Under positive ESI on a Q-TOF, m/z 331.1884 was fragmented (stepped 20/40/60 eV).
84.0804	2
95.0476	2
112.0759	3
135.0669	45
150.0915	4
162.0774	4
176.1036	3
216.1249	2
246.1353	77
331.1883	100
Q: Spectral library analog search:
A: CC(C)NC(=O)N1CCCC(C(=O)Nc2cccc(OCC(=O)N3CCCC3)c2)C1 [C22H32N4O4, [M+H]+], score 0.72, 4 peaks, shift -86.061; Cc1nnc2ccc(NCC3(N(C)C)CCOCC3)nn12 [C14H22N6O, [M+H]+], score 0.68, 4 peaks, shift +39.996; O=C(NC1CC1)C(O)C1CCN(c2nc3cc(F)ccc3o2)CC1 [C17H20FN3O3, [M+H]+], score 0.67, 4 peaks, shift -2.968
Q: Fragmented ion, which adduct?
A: [M+H]+
Q: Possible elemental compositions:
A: C10H28Cl2N8 (-0.8 ppm), C16H22N6O2 (+2.1 ppm), C12H28ClFN4O3 (-6.9 ppm), C13H26N6O2S (-8.1 ppm), C13H23F5N4 (-9.6 ppm); 37 CHNOPSFCl formulas within 10 ppm
Q: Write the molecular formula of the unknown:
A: C16H22N6O2
Q: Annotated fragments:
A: 246.1353 C12H16N5O+; 162.0774 C7H8N5+; 135.0669 C6H7N4+
Q: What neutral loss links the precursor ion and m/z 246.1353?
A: C4H7NO
Q: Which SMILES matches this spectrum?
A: Cc1nc2ccc(N3CCC(C(O)C(=O)NC4CC4)CC3)nn2n1
